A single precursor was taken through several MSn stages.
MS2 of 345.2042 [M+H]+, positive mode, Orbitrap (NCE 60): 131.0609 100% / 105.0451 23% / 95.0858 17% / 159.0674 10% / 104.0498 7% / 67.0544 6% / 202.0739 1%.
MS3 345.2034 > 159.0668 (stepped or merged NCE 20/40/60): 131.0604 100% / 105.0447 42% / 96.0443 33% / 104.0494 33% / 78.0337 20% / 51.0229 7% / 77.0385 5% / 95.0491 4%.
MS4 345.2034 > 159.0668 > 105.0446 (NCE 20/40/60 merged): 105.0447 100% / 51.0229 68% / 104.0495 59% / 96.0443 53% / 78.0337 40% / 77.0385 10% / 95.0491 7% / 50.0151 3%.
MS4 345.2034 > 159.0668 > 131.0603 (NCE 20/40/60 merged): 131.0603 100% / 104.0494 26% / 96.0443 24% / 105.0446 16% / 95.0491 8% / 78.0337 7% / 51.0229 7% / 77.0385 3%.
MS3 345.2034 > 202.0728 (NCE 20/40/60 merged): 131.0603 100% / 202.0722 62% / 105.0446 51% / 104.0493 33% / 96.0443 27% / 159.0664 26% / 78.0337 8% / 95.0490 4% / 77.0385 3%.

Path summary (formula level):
C17H25N6O2+ -(C9H18N2O2)-> C8H7N4+ -(C2H2N2)-> C6H5N2+
C17H25N6O2+ -(C9H18N2O2)-> C8H7N4+ -(N2)-> C8H7N2+
C17H25N6O2+ -(C8H17NO)-> C9H8N5O+
- Write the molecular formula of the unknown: C17H24N6O2
- Which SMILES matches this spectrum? COCCC1(NC(=O)NCc2nc(-c3ccccn3)n[nH]2)CCCC1
